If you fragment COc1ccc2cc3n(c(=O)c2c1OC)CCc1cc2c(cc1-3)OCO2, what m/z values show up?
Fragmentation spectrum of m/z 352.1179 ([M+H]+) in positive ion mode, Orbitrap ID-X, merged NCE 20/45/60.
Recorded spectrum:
major: 294.0766 [C17H12NO4+] 322.0716 [C18H12NO5+] 337.0952 [C19H15NO5+] 352.1181 [C20H18NO5+]
moderate: 308.0925 [C18H14NO4+]
minor: 276.0663 [C17H10NO3+] 279.0537 [C16H9NO4+] 304.0606 [C18H10NO4+] 319.0848 [C19H13NO4+] 320.0924 [C19H14NO4+] 336.0869 [C19H14NO5+]
